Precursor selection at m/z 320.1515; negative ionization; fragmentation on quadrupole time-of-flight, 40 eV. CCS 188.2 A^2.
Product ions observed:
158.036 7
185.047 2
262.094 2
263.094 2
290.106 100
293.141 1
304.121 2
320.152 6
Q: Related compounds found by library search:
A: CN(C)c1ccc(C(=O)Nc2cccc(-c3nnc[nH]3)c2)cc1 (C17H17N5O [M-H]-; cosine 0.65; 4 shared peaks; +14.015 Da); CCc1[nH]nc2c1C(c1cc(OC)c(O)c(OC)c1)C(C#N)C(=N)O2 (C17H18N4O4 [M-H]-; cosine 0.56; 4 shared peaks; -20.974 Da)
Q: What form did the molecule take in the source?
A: [M-H]-
Q: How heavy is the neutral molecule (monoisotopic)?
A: 321.1590
Q: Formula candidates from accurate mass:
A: C14H24FNO6 (0.0 ppm), C18H19N5O (-0.6 ppm), C8H22F3N7OS (+9.1 ppm), C13H25FN3O3P (-9.3 ppm); 26 CHNOPSFCl formulas within 10 ppm
Q: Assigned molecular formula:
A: C18H19N5O
Q: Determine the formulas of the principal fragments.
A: 290.106 C16H12N5O-
Q: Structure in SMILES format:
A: CCN(C)c1ccc(C(=O)Nc2cccc(-n3cnnc3)c2)cc1
